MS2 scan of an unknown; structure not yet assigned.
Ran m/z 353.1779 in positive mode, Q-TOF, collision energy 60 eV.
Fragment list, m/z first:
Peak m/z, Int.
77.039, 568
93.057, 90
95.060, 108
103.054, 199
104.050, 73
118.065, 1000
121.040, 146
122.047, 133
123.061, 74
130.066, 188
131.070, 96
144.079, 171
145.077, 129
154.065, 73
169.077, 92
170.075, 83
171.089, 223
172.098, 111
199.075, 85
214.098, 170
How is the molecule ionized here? [M+H]+. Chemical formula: C20H21FN4O. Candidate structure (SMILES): c1cccc(-n2nc(C)c(NC(=O)NC(C)c3ccc(F)cc3)c2C)c1. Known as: 3-(3,5-dimethyl-1-phenyl-1H-pyrazol-4-yl)-1-[(1R)-1-(4-fluorophenyl)ethyl]urea.
